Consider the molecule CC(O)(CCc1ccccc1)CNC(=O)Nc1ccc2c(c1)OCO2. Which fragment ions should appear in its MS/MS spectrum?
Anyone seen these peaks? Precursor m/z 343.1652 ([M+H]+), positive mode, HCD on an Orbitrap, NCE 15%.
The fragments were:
<peaks>
145.1012[16] <C11H13+>
162.1278[20] <C11H16N+>
181.0609[18] <C8H9N2O3+>
325.1552[100] <C19H21N2O3+>
343.1649[7] <C19H23N2O4+>
</peaks>
